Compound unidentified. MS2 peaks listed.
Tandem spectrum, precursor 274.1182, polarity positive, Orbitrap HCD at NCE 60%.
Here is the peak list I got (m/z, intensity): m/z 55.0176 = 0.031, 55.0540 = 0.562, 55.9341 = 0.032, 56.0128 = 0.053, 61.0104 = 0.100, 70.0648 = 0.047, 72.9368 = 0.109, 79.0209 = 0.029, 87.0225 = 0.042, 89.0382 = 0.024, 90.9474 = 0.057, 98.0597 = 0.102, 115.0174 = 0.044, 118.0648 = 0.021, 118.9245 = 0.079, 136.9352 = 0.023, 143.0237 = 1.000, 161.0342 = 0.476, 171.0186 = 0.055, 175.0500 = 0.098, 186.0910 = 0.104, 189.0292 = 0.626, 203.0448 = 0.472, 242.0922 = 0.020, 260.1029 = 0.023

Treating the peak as [M+H]+ leaves a neutral of 274.1182 - 1.0073 = 273.1109 Da.
Of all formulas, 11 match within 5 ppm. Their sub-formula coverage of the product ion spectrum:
C12H17F2N3S -0.7 ppm, 45%
C14H15N3O3 -1.5 ppm, 90%
C9H16ClN7O +1.6 ppm, 22%
C8H16N7O2P +2.2 ppm, 27%
C6H17ClFN7O2 -2.6 ppm, 48%
Fragment-based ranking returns C14H15N3O3; error = -1.5 ppm, RDBE = 9.
Assign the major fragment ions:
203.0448 C10H7N2O3+, loss of pyrrolidine (C4H9N)
189.0292 C9H5N2O3+, loss of C5H11N
175.0500 C9H7N2O2+, loss of C5H9NO
171.0186 C9H3N2O2+, loss of C5H13NO
161.0342 C8H5N2O2+, loss of C6H11NO
143.0237 C8H3N2O+, loss of C6H13NO2
98.0597 C5H8NO+, loss of C9H8N2O2
56.0128 C2H2NO+, loss of C12H14N2O2
55.0540 C4H7+, loss of C10H9N3O3
Suggested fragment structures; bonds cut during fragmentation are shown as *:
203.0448 *C(=O)c1ccc2[nH]nc(C(=O)OC)c2c1
189.0292 *OC(=O)c1n[nH]c2ccc(C(*)=O)cc12
175.0500 *c1ccc2[nH]nc(C(=O)OC)c2c1
171.0186 *C(=O)c1ccc2[nH]nc(C(*)=O)c2c1
The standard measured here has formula C14H15N3O3 and structure COC(=O)c1n[nH]c2ccc(C(=O)N3CCCC3)cc12.
